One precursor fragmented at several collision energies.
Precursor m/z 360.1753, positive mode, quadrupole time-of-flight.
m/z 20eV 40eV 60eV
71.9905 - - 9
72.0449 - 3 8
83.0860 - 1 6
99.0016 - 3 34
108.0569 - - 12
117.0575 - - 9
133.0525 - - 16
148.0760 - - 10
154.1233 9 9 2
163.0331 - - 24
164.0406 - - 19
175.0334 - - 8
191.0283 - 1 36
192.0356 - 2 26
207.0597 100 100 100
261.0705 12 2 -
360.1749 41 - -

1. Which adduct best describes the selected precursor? [M+H]+
2. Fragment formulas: 261.0705 C13H13N2O2S+; 207.0597 C10H11N2OS+; 192.0356 C9H8N2OS+; 191.0283 C9H7N2OS+; 164.0406 C8H8N2S+; 163.0331 C8H7N2S+; 99.0016 C3H3N2S+
3. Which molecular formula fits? C19H25N3O2S
4. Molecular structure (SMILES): COc1cccc(-n2ccnc2SCCC(=O)NC2CCCCC2)c1
